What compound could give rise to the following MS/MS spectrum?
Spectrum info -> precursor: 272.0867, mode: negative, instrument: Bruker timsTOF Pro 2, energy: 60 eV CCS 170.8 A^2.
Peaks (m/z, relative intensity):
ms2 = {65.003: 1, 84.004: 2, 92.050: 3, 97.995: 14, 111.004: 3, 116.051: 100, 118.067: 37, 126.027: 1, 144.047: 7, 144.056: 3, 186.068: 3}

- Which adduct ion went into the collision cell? [M-H]-
- Top-ranked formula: C14H15N3OS
- What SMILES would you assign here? CCc1csc(NC(=O)C2CC2c2cccnc2)n1
- What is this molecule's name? N-(4-ethyl-1,3-thiazol-2-yl)-2-(pyridin-3-yl)cyclopropane-1-carboxamide
